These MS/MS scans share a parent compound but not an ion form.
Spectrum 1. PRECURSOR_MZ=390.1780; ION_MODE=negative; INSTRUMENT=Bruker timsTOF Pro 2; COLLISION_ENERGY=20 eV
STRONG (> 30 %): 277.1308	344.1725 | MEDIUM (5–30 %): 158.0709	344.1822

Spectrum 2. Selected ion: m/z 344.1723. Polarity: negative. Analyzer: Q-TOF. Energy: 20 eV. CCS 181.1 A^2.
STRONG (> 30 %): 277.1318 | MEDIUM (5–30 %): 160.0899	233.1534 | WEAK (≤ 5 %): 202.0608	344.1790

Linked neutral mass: 345.1798 from 390.1780 as [M+HCOO]-, 345.1796 from 344.1723 as [M-H]-
{"formula": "C17H23N5O3", "fragments": "from the [M+HCOO]- precursor, 344.1725 C17H22N5O3-; 277.1308 C13H17N4O3-; 158.0709 C9H8N3-", "smiles": "CN1CCOC(CNC(=O)c2conc2C2CC2)C1c1ccnn1C"}
